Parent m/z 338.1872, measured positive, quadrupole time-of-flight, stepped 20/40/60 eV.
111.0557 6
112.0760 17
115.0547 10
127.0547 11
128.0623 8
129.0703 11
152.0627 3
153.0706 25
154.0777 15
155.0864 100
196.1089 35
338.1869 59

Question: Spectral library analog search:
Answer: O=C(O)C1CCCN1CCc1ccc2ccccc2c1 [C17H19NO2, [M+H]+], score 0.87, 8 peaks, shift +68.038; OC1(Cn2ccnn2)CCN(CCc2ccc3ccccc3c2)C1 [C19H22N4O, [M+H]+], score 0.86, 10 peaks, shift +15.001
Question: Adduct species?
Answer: [M+H]+
Question: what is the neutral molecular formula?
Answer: C20H23N3O2
Question: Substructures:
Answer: tertiary amine; benzene ring; morpholine
Question: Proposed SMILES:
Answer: Cc1nnc(C2CN(CCc3ccc4ccccc4c3)CC(C)O2)o1
Question: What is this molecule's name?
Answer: (2R,6R)-2-methyl-6-(5-methyl-1,3,4-oxadiazol-2-yl)-4-[2-(naphthalen-2-yl)ethyl]morpholine
